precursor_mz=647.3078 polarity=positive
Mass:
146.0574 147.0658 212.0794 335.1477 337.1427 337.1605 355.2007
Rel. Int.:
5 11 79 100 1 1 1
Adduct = [2M+Na]+
Neutral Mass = 312.1586
Formula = C17H20N4O2
Precursor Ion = C34H40N8NaO4+
Fragments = 335.1477 C17H20N4NaO2+, 212.0794 C10H11N3NaO+, 146.0574 C7H9NNaO+
Smiles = c1c(C)ccc(C)c1-n1cnc(=O)n1C1CCN(C2CC2)C1=O
Instrument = Bruker timsTOF Pro 2
Collision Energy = 60 eV
Ccs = 251.8
